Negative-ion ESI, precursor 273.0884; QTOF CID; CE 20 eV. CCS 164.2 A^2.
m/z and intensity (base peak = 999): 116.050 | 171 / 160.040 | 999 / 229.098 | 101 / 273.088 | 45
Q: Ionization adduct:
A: [M-H]-
Q: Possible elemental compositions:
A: C14H14N2O4 (+1.2 ppm), C9H17F3N2O2S (-2.2 ppm), C13H17F2O2P (+8.2 ppm), C7H19FN4O2S2 (+8.5 ppm); 33 CHNOPSFCl formulas within 10 ppm
Q: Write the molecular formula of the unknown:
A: C14H14N2O4
Q: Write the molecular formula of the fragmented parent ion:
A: C14H13N2O4-
Q: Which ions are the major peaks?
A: 229.098 C13H13N2O2-, 160.040 C9H6NO2-, 116.050 C8H6N-
Q: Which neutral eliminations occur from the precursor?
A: CO2 (carbon dioxide) to 229.098
Q: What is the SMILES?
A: N#CCc1cccc(C(=O)N2CCOCC2C(=O)O)c1
